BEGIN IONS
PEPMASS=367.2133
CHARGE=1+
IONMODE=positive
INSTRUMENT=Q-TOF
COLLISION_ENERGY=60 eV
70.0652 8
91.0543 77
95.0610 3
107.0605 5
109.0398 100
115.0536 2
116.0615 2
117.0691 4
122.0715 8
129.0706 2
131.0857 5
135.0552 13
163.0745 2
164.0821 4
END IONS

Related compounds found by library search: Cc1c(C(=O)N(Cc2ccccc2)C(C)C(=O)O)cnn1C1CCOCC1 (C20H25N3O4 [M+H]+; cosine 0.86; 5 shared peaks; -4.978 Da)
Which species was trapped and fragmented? [M+H]+
Candidate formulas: C21H26N4O2 (+1.2 ppm), C15H28F2N4O4 (-5.0 ppm), C13H27FN6O5 (+9.1 ppm); 42 CHNOPSFCl formulas within 10 ppm
Chemical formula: C21H26N4O2
What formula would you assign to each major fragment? 135.0552 C7H7N2O+; 122.0715 C6H8N3+; 109.0398 C5H5N2O+; 91.0543 C7H7+; 70.0652 C4H8N+
Q: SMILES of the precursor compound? Cc1cc(C(=O)N(C)C2CN(C(=O)CC3CC3Cc3ccccc3)C2)[nH]n1
